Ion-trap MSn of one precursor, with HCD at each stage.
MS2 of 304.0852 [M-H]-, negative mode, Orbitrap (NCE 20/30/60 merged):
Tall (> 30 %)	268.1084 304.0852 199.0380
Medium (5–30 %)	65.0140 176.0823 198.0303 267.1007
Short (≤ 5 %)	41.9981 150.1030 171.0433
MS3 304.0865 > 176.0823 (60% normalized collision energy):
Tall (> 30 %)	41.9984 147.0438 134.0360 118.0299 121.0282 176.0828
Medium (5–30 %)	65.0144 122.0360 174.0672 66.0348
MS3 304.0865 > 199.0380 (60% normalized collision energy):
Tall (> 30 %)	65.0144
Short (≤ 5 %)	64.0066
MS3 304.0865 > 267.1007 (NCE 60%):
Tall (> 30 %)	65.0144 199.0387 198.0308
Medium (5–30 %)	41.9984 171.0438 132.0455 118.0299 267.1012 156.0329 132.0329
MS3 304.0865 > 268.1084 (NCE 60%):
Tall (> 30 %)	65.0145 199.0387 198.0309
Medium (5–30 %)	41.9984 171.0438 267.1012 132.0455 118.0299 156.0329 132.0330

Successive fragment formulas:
C15H15ClN3O2- -(C6H5ClO)-> C9H10N3O-
C15H15ClN3O2- -(C5H10Cl)-> C10H5N3O2-
C15H15ClN3O2- -(ClH2)-> C15H13N3O2-
C15H15ClN3O2- -(ClH)-> C15H14N3O2-
Formula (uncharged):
C15H16ClN3O2
Compound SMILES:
O=C(Nc1cc(C2CCCC2)[nH]n1)c1cc(O)ccc1Cl
